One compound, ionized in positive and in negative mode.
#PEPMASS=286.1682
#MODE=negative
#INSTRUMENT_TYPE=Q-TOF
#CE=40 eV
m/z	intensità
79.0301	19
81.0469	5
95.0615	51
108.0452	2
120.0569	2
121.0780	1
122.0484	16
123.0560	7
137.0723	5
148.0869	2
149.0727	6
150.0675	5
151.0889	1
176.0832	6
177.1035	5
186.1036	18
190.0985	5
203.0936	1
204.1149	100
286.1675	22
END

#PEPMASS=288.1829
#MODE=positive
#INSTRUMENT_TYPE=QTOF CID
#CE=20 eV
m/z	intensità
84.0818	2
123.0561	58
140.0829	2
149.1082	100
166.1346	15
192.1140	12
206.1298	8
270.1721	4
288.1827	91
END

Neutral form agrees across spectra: 287.1755 from 286.1682 as [M-H]-; 287.1756 from 288.1829 as [M+H]+.
{"formula": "C15H21N5O", "fragments": "from the [M-H]- precursor, 204.1149 C11H14N3O-; 186.1036 C11H12N3-; 123.0560 C6H7N2O-; 95.0615 C5H7N2-; 79.0301 C4H3N2-", "smiles": "Cc1[nH]nc(C(=O)N2CCCCC2c2ccnn2C)c1C"}
